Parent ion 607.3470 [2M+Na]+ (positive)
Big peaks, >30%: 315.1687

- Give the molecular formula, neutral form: C16H24N2O3
- The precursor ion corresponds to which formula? C32H48N4NaO6+
- What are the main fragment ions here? 315.1687 C16H24N2NaO3+
- MS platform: Bruker timsTOF Pro 2
- Energy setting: 20/40/60 eV combined
- Collision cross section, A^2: 244.8
